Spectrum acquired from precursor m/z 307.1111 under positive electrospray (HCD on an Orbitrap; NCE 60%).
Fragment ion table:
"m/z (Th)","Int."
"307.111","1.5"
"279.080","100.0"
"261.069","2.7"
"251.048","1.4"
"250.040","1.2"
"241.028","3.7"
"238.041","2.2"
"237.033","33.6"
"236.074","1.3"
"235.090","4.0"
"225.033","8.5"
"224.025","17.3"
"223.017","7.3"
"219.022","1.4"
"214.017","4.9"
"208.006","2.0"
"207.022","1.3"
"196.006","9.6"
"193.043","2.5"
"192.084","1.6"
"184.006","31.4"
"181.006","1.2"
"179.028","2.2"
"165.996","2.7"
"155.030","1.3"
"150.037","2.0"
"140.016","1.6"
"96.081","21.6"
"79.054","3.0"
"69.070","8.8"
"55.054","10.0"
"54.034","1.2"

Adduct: [M+H]+
Neutral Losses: C2H4 (ethylene) to 279.080
Formula: C15H18N2O3S
Smiles: CCOC(=O)c1sc2nc3n(c(=O)c2c1C)CCCCC3
